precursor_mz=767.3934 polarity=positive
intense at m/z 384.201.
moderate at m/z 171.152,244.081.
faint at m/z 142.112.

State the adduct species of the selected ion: [2M+H]+. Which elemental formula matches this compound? C18H24F3N5O. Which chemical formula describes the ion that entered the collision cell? C36H49F6N10O2+. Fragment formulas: 244.081 C9H9F3N5+. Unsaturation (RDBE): 8. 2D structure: CC(CO)(NCc1nnnn1-c1ccc(C(F)(F)F)cc1)C1CCCCC1. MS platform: Bruker timsTOF Pro 2. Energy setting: 20 eV. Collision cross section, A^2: 273.7.
